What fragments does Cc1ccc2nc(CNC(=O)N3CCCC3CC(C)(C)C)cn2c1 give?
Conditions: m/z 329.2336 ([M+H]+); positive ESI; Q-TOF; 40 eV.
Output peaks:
strong (>30%): 145.077
medium (5-30%): 168.139 188.082
weak (<5%): 119.061 142.160
Ion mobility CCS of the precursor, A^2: 187.5
